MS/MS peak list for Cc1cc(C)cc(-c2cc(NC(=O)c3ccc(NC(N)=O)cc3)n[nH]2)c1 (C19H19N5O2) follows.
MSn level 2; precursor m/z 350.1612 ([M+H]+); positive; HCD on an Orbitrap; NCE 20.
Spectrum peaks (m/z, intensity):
{[350.1608,100%] / [332.1505,24%] / [163.0502,23%] / [333.1345,14%] / [214.0977,7%] / [137.0709,7%] / [315.1248,3%]}
